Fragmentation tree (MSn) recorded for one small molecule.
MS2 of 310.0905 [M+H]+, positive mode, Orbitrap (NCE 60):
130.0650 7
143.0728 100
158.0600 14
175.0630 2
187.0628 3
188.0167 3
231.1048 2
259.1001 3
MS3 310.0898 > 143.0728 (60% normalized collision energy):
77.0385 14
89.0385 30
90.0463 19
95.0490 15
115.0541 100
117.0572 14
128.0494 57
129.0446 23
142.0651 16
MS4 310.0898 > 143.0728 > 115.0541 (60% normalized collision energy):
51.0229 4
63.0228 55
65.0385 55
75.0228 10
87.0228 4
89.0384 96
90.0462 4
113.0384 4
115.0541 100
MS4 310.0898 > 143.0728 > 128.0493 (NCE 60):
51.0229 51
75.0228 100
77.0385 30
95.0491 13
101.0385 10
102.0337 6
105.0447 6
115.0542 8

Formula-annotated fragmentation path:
C18H16NO2S+ -(C8H7O2S)-> C10H9N+ -(CH2N)-> C9H7+
C18H16NO2S+ -(C8H7O2S)-> C10H9N+ -(CH3)-> C9H6N+
Q: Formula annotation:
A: C18H15NO2S
Q: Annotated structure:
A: Cc1ccc(SCc2nc3ccccc3cc2C(=O)O)cc1
